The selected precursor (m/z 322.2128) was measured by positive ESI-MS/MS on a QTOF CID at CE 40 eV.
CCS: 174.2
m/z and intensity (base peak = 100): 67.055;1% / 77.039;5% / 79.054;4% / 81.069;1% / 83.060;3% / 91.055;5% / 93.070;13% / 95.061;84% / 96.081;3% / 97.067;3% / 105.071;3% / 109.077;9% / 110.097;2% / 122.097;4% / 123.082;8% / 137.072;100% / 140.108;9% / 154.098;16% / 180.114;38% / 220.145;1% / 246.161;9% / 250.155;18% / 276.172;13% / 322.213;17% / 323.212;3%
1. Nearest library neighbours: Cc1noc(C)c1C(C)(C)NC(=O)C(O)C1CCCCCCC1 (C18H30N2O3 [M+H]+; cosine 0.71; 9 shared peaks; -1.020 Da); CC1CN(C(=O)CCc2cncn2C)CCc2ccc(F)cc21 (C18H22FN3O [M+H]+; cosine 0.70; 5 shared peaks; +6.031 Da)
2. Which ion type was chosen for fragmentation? [M+H]+
3. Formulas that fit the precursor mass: C17H27N3O3 (+0.9 ppm), C10H27N9OS (-1.3 ppm), C14H28FN3O4 (-2.7 ppm); 15 CHNOPSFCl formulas within 10 ppm
4. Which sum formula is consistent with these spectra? C17H27N3O3
5. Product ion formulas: 276.172 C15H22N3O2+; 250.155 C13H20N3O2+; 246.161 C14H20N3O+; 180.114 C9H14N3O+; 154.098 C7H12N3O+; 137.072 C7H9N2O+; 95.061 C5H7N2+; 93.070 C7H9+
6. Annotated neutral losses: C2H6O (ethanol) to 276.172
7. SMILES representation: C1(OCC)CC(NC(=O)CCc2cncn2C)C12CCOCC2
8. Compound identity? N-[(1R,3R)-3-ethoxy-7-oxaspiro[3.5]nonan-1-yl]-3-(1-methyl-1H-imidazol-5-yl)propanamide
